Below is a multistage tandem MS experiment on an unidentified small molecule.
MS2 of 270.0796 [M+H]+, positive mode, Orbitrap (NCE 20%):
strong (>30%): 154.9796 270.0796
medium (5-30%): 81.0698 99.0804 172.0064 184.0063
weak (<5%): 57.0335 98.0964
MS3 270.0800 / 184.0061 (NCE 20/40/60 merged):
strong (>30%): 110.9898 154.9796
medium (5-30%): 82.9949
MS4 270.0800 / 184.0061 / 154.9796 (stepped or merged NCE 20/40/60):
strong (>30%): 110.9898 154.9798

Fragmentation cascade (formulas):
C12H16NO4S+, minus C5H10O gives C7H6NO3S+, minus CH3N gives C6H3O3S+
Question: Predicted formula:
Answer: C12H15NO4S
Question: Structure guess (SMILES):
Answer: O=C(O)c1ccc(C(=O)NCC2CCCOC2)s1
